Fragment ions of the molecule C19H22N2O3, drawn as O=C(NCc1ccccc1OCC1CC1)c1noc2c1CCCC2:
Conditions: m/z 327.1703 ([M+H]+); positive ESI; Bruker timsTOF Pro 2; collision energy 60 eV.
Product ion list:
(77.0393, 80) C6H5+
(79.0551, 44) C6H7+
(91.0550, 74) C7H7+
(94.0656, 8) C6H8N+
(103.0549, 9) C8H7+
(105.0707, 36) C8H9+
(107.0500, 100) C7H7O+
(115.0552, 7) C9H7+
(119.0500, 11) C8H7O+
(122.0610, 7) C7H8NO+
(131.0500, 11) C9H7O+
(132.0566, 6) C9H8O+
(133.0655, 11) C9H9O+
(145.0658, 7) C10H9O+
(146.0739, 7) C10H10O+
(150.0562, 64) C8H8NO2+
Collision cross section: 180.1
